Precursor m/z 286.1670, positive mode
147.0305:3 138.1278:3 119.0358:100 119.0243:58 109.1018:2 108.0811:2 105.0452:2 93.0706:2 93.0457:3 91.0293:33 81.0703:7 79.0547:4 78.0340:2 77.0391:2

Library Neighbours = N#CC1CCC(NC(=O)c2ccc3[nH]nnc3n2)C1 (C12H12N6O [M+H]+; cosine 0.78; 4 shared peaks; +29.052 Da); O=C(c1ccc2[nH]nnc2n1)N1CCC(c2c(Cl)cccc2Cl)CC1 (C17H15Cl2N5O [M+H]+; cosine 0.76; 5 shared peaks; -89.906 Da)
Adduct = [M+H]+
Candidate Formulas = C15H19N5O (+2.7 ppm), C13H24N3O2P (-3.1 ppm), C15H27NS2 (+4.3 ppm), C10H19F4N5 (+7.2 ppm); 14 CHNOPSFCl formulas within 10 ppm
Formula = C15H19N5O
Fragments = 147.0305 C6H3N4O+, 138.1278 C9H16N+, 119.0358 C5H3N4+, 81.0703 C6H9+, 79.0547 C6H7+
Groups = amide, pyridine, pyrrolidine
Smiles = n1c(C(=O)N2CC(C)(C)C3CCCC32)ccc2[nH]nnc12
Instrument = Bruker timsTOF Pro 2
Collision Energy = 60 eV
Ccs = 168.0
